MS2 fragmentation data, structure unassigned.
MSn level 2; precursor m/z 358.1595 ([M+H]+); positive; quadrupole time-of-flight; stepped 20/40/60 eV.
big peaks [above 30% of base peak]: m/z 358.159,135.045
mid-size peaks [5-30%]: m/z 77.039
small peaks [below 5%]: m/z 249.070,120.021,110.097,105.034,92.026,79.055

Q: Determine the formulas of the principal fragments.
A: 249.070 C12H13N2O2S+; 135.045 C8H7O2+; 77.039 C6H5+
Q: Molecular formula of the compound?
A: C19H23N3O2S
Q: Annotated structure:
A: COc1ccccc1C(=O)N(Cc1nccs1)C1CC12CCNCC2
